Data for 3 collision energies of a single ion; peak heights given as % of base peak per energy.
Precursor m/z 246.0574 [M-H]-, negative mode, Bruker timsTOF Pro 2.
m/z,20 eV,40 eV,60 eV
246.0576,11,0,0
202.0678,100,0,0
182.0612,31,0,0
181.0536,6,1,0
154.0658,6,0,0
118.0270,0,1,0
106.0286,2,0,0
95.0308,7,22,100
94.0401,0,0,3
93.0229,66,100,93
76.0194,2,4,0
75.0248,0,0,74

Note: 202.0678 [C12H9FNO-] is the top peak at low CE, replaced by 95.0308 [C6H4F-] once the energy is high.
What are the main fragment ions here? 202.0678 C12H9FNO-; 182.0612 C12H8NO-; 95.0308 C6H4F-
What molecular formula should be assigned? C13H10FNO3
Proposed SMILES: O=C(O)c1ccc(OCc2ccccc2F)nc1
